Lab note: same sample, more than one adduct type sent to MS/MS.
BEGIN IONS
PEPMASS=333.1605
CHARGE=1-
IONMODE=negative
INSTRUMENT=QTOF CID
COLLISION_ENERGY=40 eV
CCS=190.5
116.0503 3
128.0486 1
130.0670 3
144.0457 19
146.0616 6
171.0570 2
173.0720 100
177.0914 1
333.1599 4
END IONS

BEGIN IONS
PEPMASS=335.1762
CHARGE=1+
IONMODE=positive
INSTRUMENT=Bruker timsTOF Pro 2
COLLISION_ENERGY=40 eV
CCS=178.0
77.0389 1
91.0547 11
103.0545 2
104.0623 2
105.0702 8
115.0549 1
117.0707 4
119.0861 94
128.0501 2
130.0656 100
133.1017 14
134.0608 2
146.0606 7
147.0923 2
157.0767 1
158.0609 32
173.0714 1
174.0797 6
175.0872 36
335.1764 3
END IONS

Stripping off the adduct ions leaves 334.1678 from 333.1605 as [M-H]-, 334.1689 from 335.1762 as [M+H]+.
Q: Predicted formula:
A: C21H22N2O2
Q: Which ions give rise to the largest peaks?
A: from the [M-H]- precursor, 173.0720 C10H9N2O-; 146.0616 C9H8NO-; 144.0457 C9H6NO-; 130.0670 C9H8N-
Q: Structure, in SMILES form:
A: c1(CNC(=O)CCc2ccc(CC)cc2)cc(=O)[nH]c2ccccc12
